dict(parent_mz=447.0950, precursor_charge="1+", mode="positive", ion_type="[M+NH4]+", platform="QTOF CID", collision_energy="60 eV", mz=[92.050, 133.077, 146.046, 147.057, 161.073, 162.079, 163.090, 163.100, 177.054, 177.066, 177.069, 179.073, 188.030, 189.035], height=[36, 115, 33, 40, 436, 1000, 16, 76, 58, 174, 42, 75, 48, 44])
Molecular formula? C17H14F3N3O5S. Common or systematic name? 4-(1,3-dimethyl-2-oxo-2,3-dihydro-1H-1,3-benzodiazole-5-sulfonamido)-2-(trifluoromethyl)benzoic acid. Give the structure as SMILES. Cn1c(=O)n(C)c2cc(S(=O)(=O)Nc3ccc(C(=O)O)c(C(F)(F)F)c3)ccc21.
